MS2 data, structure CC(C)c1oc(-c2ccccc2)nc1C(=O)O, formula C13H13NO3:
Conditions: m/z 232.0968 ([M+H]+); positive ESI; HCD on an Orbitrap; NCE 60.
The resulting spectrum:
(41.0384,0.173)(C3H5+) (43.0540,0.271)(C3H7+) (89.0382,0.095) (95.0487,0.032)(C6H7O+) (104.0490,0.029) (105.0331,0.085) (116.0490,1.000)(C8H6N+) (143.0726,0.034)(C10H9N+) (144.0440,0.070)(C9H6NO+) (158.0960,0.021)(C11H12N+).
